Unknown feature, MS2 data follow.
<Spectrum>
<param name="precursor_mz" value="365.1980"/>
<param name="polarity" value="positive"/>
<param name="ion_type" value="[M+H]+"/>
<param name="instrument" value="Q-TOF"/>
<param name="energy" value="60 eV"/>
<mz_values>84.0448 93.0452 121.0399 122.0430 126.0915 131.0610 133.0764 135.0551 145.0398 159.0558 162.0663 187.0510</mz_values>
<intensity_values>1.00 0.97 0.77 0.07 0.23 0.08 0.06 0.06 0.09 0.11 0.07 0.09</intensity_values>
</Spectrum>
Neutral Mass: 364.1899
Precursor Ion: C21H25N4O2+
Fragments: 121.0399 C6H5N2O+; 93.0452 C5H5N2+; 84.0448 C4H6NO+
Formula: C21H24N4O2
Rdbe: 12
Groups: amide; lactam; aniline nitrogen; benzene ring; pyridine
Smiles: C1CN(C(=O)c2cccnc2NC2CC(=O)N(C(C)C)C2)c2ccccc21
